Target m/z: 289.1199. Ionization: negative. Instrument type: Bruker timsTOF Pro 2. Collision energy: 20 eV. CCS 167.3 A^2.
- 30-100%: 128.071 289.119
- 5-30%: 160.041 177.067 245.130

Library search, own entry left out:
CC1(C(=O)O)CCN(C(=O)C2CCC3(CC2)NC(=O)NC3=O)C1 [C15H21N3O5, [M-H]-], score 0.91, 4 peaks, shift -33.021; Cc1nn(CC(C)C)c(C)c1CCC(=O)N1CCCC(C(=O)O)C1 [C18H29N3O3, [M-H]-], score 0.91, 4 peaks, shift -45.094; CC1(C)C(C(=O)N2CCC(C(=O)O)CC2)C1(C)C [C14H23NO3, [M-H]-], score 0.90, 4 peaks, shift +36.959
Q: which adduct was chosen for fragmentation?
[M-H]-
What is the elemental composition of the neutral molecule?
C15H18N2O4
Identity:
1-[2-(phenylformamido)acetyl]piperidine-4-carboxylic acid
Annotation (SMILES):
c1ccccc1C(=O)NCC(=O)N1CCC(C(=O)O)CC1
